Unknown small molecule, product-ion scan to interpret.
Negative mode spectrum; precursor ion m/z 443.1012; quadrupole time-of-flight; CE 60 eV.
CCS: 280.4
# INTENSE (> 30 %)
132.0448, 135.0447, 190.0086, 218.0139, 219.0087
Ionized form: [M+HCOO]-. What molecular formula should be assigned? C21H19ClN2O4. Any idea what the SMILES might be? O=C(Cc1coc(-c2ccc(Cl)cc2)n1)N1CCOC(c2cccc(O)c2)C1. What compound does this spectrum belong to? 2-[2-(4-chlorophenyl)-1,3-oxazol-4-yl]-1-[2-(3-hydroxyphenyl)morpholin-4-yl]ethan-1-one.
